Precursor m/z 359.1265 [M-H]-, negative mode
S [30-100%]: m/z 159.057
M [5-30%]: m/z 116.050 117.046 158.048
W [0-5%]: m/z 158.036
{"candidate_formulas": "C19H16N6O2 (+0.8 ppm), C11H17F5N6O2 (+1.3 ppm), C16H17FN6O3 (-2.3 ppm); 93 CHNOPSFCl formulas within 10 ppm", "formula": "C19H16N6O2", "smiles": "Cc1cccc2c(=O)n(CC(=O)Nc3ccc(-n4cncn4)cc3)cnc12", "instrument": "Bruker timsTOF Pro 2", "collision_energy": "60 eV", "ccs": "193.2"}
